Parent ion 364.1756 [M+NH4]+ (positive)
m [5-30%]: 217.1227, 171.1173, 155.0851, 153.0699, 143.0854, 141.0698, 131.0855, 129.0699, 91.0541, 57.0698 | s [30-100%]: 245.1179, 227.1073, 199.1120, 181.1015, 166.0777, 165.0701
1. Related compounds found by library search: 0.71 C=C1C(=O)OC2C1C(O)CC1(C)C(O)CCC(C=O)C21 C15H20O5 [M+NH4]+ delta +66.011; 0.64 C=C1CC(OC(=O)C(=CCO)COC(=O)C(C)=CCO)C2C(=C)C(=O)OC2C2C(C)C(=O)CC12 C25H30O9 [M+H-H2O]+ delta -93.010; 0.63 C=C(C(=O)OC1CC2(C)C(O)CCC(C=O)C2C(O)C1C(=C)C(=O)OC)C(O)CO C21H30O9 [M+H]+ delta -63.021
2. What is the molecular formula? C19H22O6
3. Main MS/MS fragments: 245.1179 C15H17O3+; 227.1073 C15H15O2+; 217.1227 C14H17O2+; 199.1120 C14H15O+; 181.1015 C14H13+; 166.0777 C13H10+; 165.0701 C13H9+; 131.0855 C10H11+
4. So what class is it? Lipids and lipid-like molecules > Prenol lipids > Terpene lactones
5. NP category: Terpenoids / Sesquiterpenoids
6. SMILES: C12CC(O)C(=C)C1C1OC(=O)C(=C)C1C(OC(=O)C(=C)CO)CC2=C
7. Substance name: Cynaropicrin
8. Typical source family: Asteraceae
9. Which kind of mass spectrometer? Orbitrap ID-X
10. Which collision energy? merged NCE 15/20/60
